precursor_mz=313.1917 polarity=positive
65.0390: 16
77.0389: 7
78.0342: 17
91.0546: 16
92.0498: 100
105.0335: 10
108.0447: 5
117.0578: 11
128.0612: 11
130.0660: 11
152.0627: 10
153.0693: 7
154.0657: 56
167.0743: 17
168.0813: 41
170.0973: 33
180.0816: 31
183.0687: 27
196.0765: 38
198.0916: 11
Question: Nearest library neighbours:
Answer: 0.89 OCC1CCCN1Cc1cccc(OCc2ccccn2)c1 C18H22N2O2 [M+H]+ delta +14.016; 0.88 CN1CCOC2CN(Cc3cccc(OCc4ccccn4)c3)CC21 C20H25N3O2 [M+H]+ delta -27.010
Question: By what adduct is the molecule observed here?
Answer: [M+H]+
Question: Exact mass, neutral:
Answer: 312.1838
Question: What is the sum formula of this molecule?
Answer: C19H24N2O2
Question: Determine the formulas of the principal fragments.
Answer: 196.0765 C13H10NO+; 183.0687 C12H9NO+; 180.0816 C13H10N+; 170.0973 C12H12N+; 168.0813 C12H10N+; 167.0743 C12H9N+; 154.0657 C11H8N+; 92.0498 C6H6N+
Question: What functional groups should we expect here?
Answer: alcohol, secondary amine, benzene ring, pyridine
Question: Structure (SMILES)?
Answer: OC1CCCCC1NCc1cccc(OCc2ccccn2)c1
Question: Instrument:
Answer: Bruker timsTOF Pro 2
Question: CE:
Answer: 60 eV
Question: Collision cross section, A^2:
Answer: 173.9
